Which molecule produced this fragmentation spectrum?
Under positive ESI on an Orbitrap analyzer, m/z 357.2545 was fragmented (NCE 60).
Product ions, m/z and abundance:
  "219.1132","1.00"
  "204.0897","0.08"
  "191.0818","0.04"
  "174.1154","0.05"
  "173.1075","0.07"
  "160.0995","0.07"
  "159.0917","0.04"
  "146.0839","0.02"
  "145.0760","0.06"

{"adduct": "[M]+", "precursor_ion": "C22H33N2O2+", "fragments": "219.1132 C12H15N2O2+; 204.0897 C11H12N2O2+; 173.1075 C11H13N2+", "formula": "C22H33N2O2+", "smiles": "C1(OC(=O)Cn2c(CC)[n+](C)c3ccccc32)CC(C)CCC1C(C)C"}
